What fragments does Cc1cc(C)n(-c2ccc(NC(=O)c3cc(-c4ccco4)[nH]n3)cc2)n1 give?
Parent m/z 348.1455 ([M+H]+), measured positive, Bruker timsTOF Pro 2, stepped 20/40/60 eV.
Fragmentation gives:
**+++, over 30%** 161.036 [C8H5N2O2+]	188.119 [C11H14N3+]	348.146 [C19H18N5O2+]
**++, 5 to 30%** 77.039 [C6H5+]	105.034 [C7H5O+]	106.029	132.069	147.089	148.088	174.067	214.098 [C12H12N3O+]
**+, up to 5%** 105.045 [C6H5N2+]	130.064	133.041 [C7H5N2O+]	145.077	146.081
CCS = 193.8
